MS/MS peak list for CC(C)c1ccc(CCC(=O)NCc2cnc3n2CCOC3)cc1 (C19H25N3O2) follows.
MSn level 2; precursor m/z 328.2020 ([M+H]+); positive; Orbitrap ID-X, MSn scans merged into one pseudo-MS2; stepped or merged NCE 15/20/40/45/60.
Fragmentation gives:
30-100% at m/z 137.0708	328.2018.
5-30% at m/z 95.0602	109.0759	125.0708	133.1010	138.0786	152.0817.
0-5% at m/z 56.0494	66.0337	81.0446	124.0867.
